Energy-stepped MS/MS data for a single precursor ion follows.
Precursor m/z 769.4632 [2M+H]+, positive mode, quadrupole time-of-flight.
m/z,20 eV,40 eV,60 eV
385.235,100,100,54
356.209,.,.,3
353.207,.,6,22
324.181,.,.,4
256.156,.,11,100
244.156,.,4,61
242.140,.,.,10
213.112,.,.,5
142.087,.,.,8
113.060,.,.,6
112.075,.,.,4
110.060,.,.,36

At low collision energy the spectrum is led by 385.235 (C20H29N6O2+); at high energy, 256.156 (C14H18N5+) takes over.
Fragments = 385.235 C20H29N6O2+; 353.207 C19H25N6O+; 256.156 C14H18N5+; 244.156 C13H18N5+; 110.060 C6H8NO+
Formula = C20H28N6O2
Smiles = COCC1(C(=O)N2CCC(c3nccc(-c4cnn(C)c4)n3)CC2)CCNC1
